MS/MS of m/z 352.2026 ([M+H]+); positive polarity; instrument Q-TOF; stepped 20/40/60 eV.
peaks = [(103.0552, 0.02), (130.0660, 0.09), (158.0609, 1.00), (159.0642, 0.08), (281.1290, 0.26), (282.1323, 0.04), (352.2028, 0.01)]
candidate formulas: C15H31Cl2N5 (-0.9 ppm), C21H25N3O2 (+1.8 ppm), C18H29ClF3N (+3.6 ppm); 33 CHNOPSFCl formulas within 10 ppm
formula: C21H25N3O2
precursor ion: C21H26N3O2+
fragments: 281.1290 C17H17N2O2+; 158.0609 C10H8NO+; 130.0660 C9H8N+
neutral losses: C4H9N (pyrrolidine) to 281.1290
smiles: c1(C(=O)NCC(c2ccc(C)o2)N2CCCC2)cn(C)c2ccccc12
